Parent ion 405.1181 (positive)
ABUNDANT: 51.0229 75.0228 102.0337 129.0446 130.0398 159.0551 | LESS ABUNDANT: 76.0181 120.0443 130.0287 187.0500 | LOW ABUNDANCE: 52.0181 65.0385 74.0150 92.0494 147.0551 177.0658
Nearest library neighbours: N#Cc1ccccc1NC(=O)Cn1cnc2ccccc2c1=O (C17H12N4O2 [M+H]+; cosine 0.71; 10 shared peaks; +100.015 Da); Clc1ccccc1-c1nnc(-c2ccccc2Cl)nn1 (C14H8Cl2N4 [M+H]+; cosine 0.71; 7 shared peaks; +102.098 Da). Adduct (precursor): [M+H]+. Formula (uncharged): C19H15F3N4O3. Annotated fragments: 159.0551 C9H7N2O+, 129.0446 C8H5N2+, 120.0443 C7H6NO+, 102.0337 C7H4N+, 76.0181 C5H2N+. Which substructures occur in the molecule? amide; benzene ring; pyridine; pyrimidine; trifluoromethyl. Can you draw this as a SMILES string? O=C(Cn1cnc2ccccc2c1=O)N1CC(Oc2ccnc(C(F)(F)F)c2)C1. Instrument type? Orbitrap ID-X, MSn scans merged into one pseudo-MS2. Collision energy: NCE 20/30/40/60 merged.
